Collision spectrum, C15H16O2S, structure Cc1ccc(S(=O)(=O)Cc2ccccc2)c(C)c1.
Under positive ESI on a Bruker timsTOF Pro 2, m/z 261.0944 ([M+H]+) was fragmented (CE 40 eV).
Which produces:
>30%: m/z 91.0548 [C7H7+]
5-30%: m/z 167.0859 / 182.1073
